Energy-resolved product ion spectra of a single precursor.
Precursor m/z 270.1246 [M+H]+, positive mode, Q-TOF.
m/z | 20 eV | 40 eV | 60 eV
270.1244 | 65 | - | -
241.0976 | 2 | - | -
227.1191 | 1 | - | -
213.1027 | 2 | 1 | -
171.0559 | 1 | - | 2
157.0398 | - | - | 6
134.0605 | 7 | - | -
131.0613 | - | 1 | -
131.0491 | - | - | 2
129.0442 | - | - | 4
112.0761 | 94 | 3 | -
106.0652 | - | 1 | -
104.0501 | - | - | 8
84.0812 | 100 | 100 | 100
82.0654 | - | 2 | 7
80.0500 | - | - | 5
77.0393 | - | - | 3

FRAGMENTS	84.0812 C5H10N+
FORMULA	C15H15N3O2
SMILES	c1ccc2oc(-c3noc(C4CCCNC4)n3)cc2c1
